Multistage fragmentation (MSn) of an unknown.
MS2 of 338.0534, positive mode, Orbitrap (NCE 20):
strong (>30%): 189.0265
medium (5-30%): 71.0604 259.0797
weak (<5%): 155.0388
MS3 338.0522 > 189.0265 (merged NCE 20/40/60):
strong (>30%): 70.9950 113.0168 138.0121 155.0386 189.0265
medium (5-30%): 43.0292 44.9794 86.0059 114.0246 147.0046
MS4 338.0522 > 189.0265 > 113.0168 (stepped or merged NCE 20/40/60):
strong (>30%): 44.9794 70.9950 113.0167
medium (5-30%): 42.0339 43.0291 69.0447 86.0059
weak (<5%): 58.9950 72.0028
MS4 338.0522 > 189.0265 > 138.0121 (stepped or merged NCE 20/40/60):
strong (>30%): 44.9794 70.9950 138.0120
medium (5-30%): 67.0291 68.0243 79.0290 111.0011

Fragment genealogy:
C8H16N7O2S3+ -(C3H7N3O2S)-> C5H9N4S2+ -(CH4N2S)-> C4H5N2S+
C8H16N7O2S3+ -(C3H7N3O2S)-> C5H9N4S2+ -(H5NS)-> C5H4N3S+
Ion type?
[M+H]+
Elemental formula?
C8H15N7O2S3
Molecule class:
Organoheterocyclic compounds > Azoles > Thiazoles
Inferred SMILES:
NC(N)=Nc1nc(CSCCC(N)=NS(N)(=O)=O)cs1
Assigned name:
famotidine
